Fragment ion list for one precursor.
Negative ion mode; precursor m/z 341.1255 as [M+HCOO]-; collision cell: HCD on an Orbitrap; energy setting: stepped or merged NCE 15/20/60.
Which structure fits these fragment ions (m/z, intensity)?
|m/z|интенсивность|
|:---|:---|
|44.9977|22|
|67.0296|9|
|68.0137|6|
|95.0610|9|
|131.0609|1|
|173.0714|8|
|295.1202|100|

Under [M+HCOO]-, neutral M equals 341.1255 - 44.9982 = 296.1273 Da.
Mass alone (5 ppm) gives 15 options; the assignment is C16H16N4O2, error -0.1 ppm, RDBE 11.
Product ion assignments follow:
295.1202 C16H15N4O2-, loss of formic acid from the adduct (CH2O2)
173.0714 C10H9N2O-, loss of C7H8N2O3
95.0610 C5H7N2-, loss of C12H10N2O4
68.0137 C3H2NO-, loss of C14H15N3O3
67.0296 C3H3N2-, loss of C14H14N2O4
Name: 1-ethyl-N-[2-methyl-5-(1,3-oxazol-2-yl)phenyl]-1H-pyrazole-4-carboxamide; Formula: C16H16N4O2; SMILES: CCn1cc(C(=O)Nc2cc(-c3ncco3)ccc2C)cn1
